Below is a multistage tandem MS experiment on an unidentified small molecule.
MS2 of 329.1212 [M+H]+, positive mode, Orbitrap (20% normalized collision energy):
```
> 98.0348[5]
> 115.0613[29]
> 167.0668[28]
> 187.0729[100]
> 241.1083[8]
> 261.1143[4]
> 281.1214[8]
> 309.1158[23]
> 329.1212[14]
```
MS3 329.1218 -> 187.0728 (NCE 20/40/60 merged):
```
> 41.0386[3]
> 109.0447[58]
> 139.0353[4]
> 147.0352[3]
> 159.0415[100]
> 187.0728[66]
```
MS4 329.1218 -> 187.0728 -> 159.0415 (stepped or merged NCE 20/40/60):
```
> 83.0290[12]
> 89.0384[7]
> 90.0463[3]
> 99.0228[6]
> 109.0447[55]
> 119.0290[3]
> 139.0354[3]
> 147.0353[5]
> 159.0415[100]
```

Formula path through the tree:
C14H16F3N4O2+ -(C4H6N4O2)-> C10H10F3+ -(C2H4)-> C8H6F3+
Formula	C14H15F3N4O2
Smiles	CC(C)(C(=O)NCc1n[nH]c(=O)[nH]1)c1cccc(C(F)(F)F)c1
